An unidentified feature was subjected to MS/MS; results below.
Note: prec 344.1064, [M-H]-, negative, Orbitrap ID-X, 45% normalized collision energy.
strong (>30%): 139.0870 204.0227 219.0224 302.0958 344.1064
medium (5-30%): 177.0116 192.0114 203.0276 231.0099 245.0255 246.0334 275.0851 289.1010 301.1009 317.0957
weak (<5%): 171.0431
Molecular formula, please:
C17H19N3O3S
Structure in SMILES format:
CCC(CC)C(=O)Nc1nc(-c2ccc3c(c2)NC(=O)CO3)cs1
